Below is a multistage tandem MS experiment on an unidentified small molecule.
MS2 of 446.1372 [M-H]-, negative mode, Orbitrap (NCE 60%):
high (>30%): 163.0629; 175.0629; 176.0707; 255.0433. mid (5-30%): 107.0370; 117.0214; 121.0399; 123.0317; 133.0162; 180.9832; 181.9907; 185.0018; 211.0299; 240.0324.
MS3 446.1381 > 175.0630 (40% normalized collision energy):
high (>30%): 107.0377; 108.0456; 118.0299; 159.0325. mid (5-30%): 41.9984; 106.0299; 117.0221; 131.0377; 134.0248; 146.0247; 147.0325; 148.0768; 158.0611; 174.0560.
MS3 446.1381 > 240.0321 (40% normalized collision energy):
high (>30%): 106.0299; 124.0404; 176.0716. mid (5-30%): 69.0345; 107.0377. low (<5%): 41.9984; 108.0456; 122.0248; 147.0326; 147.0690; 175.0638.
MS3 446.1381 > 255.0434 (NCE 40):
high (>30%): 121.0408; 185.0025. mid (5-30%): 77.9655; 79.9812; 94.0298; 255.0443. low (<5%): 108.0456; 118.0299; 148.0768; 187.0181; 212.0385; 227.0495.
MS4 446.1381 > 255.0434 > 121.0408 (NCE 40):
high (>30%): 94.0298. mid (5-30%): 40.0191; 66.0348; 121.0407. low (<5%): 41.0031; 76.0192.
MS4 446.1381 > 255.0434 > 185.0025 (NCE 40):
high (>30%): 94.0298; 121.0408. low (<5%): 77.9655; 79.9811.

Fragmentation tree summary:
C21H24N3O6S- -(C11H15N2O4S)-> C10H9NO2-
C21H24N3O6S- -(C11H14N2O2)-> C10H10NO4S-
C21H24N3O6S- -(C11H13NO2)-> C10H11N2O4S- -(C4H6O)-> C6H5N2O3S-
Suggest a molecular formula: C21H25N3O6S
Can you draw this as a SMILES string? c1ccoc1CNC(=O)C1CCN(S(=O)(=O)c2ccc3c(c2)NC(=O)C(CC)O3)CC1
Name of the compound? 1-[(2-ETHYL-3-OXO-3,4-DIHYDRO-2H-1,4-BENZOXAZIN-6-YL)SULFONYL]-N-[(FURAN-2-YL)METHYL]PIPERIDINE-4-CARBOXAMIDE
